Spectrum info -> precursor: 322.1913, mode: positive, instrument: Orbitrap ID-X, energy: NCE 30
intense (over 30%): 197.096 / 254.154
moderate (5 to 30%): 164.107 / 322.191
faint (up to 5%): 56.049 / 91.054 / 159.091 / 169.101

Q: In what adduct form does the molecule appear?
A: [M+H]+
Q: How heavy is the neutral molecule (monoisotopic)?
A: 321.1841
Q: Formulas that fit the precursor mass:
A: C20H23N3O (-0.3 ppm), C10H21F2N9O (+1.0 ppm), C12H27N5O3S (+1.8 ppm); 8 CHNOPSFCl formulas within 5 ppm
Q: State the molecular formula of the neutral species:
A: C20H23N3O
Q: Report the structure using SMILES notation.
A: c1cncn1CCCNCc1cccc(OCc2ccccc2)c1
